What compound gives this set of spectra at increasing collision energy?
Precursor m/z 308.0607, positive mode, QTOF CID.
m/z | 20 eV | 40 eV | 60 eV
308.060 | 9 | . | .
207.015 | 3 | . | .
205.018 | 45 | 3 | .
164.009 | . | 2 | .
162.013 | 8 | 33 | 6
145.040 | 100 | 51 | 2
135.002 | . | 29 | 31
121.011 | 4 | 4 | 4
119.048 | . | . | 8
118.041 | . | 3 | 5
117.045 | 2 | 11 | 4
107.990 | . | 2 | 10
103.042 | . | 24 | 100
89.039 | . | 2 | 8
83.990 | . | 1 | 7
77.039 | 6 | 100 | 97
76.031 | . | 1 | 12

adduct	[M+H]+
fragments	162.013 C7H4N3S+; 145.040 C8H5N2O+; 117.045 C7H5N2+; 77.039 C6H5+; 76.031 C6H4+
formula	C15H9N5OS
smiles	c1ccc(-c2nnc(Sc3ccc4nccnc4n3)o2)cc1
name	2-phenyl-5-{pyrido[2,3-b]pyrazin-6-ylsulfanyl}-1,3,4-oxadiazole
